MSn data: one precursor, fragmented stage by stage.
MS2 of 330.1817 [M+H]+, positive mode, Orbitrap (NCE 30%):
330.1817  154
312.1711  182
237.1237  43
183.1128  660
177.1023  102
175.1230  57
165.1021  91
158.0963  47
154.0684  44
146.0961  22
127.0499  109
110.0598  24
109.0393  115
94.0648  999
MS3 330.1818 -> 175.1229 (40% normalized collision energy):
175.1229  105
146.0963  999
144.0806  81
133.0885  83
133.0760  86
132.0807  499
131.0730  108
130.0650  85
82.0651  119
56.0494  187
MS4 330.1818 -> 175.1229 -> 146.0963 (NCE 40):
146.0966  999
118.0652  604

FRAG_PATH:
C18H24N3O3+ -(C7H9NO3)-> C11H15N2+ -(CH3N)-> C10H12N+
- Neutral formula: C18H23N3O3
- Molecular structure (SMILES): Cc1noc(C)c1CC(=O)N1CCC(O)(Cc2ccncc2)CC1
